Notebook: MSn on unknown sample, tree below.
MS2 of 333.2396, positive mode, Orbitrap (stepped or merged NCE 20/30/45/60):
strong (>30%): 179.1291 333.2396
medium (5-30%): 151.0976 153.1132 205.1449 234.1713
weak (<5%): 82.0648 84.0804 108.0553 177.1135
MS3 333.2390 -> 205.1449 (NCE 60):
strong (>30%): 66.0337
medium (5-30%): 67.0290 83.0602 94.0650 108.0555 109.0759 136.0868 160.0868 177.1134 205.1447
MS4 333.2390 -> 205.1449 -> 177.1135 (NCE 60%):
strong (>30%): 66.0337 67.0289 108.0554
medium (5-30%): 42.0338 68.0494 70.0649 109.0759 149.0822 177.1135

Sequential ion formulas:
C17H29N6O+ -(C6H12N2O)-> C11H17N4+ -(C2H4)-> C9H13N4+
1. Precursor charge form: [M+H]+
2. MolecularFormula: C17H28N6O
3. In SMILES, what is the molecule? n1c(NCC)cc(C)nc1N1CCN(CC(=O)N2CCCC2)CC1
